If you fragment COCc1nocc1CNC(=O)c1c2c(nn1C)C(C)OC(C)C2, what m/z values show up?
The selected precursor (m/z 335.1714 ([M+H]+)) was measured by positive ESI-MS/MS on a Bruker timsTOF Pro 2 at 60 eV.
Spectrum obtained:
abundant [above 30% of base peak]: 149.0717 [C8H9N2O+] 123.0925 [C7H11N2+] 121.0769 [C7H9N2+] 105.0457 [C6H5N2+] 95.0630 [C5H7N2+] 94.0657 80.0500 [C5H6N+] | less abundant [5-30%]: 106.0533 [C6H6N2+]
